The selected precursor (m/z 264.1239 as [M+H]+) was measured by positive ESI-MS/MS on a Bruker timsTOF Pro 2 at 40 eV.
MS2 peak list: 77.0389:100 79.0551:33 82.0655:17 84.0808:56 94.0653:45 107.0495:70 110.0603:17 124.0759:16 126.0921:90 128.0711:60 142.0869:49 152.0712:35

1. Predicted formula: C14H17NO4
2. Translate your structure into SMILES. C1(C(=O)O)CCCN(C(=O)COc2ccccc2)C1
